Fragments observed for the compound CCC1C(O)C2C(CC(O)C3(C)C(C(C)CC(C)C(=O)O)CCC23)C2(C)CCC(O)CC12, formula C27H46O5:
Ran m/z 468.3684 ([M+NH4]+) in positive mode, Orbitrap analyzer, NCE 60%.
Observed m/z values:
173.1325 79 C13H17+
159.1166 88 C12H15+
147.1167 80 C11H15+
145.1010 91 C11H13+
133.1010 92 C10H13+
107.0853 81 C8H11+
95.0852 93 C7H11+
81.0696 100 C6H9+
